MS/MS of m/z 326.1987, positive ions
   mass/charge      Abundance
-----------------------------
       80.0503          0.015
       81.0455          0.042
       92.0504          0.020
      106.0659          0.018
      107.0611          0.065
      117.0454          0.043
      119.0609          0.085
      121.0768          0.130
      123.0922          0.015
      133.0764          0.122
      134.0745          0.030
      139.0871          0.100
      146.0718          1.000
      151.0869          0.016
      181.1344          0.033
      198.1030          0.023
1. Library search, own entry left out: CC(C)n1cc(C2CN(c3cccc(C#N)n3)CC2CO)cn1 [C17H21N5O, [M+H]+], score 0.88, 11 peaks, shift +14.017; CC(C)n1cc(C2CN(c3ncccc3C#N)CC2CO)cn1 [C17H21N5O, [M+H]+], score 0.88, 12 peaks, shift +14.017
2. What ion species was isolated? [M+H]+
3. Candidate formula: C18H23N5O
4. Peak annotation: 146.0718 C8H8N3+, 133.0764 C8H9N2+, 121.0768 C7H9N2+
5. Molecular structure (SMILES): Cc1ccnc(N2CC(CO)C(c3cnn(C(C)C)c3)C2)c1C#N
6. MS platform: Bruker timsTOF Pro 2
7. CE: 40 eV
8. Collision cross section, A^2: 187.9
